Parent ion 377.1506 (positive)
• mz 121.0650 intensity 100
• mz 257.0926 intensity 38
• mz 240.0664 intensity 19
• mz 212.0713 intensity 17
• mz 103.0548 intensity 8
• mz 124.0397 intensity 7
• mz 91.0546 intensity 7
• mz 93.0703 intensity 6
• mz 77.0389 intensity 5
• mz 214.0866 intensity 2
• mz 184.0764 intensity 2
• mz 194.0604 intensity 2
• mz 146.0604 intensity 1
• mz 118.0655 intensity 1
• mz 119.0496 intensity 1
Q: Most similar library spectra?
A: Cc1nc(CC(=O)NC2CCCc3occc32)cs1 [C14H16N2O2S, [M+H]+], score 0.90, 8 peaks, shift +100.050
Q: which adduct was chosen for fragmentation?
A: [M+H]+
Q: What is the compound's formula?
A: C22H20N2O4
Q: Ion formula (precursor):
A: C22H21N2O4+
Q: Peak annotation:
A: 257.0926 C14H13N2O3+; 240.0664 C14H10NO3+; 212.0713 C13H10NO2+; 124.0397 C6H6NO2+; 121.0650 C8H9O+; 103.0548 C8H7+; 93.0703 C7H9+; 91.0546 C7H7+
Q: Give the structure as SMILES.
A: c12ccccc1CC(=O)N2Cc1ccoc1C(=O)NC1CCCc2occc21
Q: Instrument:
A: Bruker timsTOF Pro 2
Q: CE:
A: 20/40/60 eV combined
Q: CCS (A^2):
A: 190.8
